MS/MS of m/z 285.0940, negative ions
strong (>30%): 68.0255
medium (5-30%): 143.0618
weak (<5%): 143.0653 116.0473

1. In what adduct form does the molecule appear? [M-H]-
2. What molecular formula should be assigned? C13H14N6S
3. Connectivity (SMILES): Cc1nsc(NCc2ccc(Cn3cncn3)cc2)n1
4. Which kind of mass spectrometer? Bruker timsTOF Pro 2
5. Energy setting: 60 eV
6. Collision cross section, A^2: 174.1
